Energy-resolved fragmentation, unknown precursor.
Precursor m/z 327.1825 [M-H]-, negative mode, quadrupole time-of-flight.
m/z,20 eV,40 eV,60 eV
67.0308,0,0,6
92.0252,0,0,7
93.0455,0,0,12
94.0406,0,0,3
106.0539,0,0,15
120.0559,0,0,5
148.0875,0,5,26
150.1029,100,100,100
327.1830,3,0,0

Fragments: 150.1029 C8H12N3-, 148.0875 C8H10N3-, 106.0539 C6H6N2-, 93.0455 C5H5N2-
Formula: C18H24N4O2
Name: 2-(1H-imidazol-2-yl)-N-(2-methoxy-1-phenylethyl)piperidine-1-carboxamide
Smiles: c1cccc(C(COC)NC(=O)N2CCCCC2c2ncc[nH]2)c1
